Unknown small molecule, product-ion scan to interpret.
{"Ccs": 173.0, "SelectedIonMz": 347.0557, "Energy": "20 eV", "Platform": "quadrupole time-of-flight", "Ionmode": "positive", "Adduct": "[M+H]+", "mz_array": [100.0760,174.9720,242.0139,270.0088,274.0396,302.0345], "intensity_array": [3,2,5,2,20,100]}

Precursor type [M+H]+; M(neutral) = 347.0557 - 1.0073 = 346.0484 Da.
125 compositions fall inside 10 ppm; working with C14H16Cl2N2O4 (-0.8 ppm; RDBE 7).
Top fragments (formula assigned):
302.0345 C13H14Cl2NO3+, loss of formamide (or NH3 + CO) (CH3NO)
274.0396 C12H14Cl2NO2+, loss of C2H3NO2
242.0139 C11H10Cl2NO+, loss of C3H7NO3
100.0760 C5H10NO+, loss of C9H7Cl2NO3
Fragments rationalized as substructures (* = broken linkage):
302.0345 *C1CC(OC)CN1C(=O)COc1ccc(Cl)c(Cl)c1
274.0396 *C1CC(*)N(C(=O)COc2ccc(Cl)c(Cl)c2)C1
100.0760 *C1CC(OC)CN1*
The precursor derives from (2S,4S)-1-[2-(3,4-dichlorophenoxy)acetyl]-4-methoxypyrrolidine-2-carboxamide (C14H16Cl2N2O4), SMILES COC1CC(C(N)=O)N(C(=O)COc2ccc(Cl)c(Cl)c2)C1.
